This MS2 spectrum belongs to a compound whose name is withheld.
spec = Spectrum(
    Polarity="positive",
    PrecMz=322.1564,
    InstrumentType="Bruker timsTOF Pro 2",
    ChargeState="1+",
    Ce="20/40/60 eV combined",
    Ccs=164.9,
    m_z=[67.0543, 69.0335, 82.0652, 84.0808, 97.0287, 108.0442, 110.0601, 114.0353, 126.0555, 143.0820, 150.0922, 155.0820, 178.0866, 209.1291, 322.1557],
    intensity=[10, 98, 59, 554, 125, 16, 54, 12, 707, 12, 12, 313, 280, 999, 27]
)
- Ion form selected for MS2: [M+H]+
- What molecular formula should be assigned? C16H20FN3O3
- Structure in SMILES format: CNC(=O)C1(C(=O)N2CCCC(Oc3ncccc3F)C2)CC1
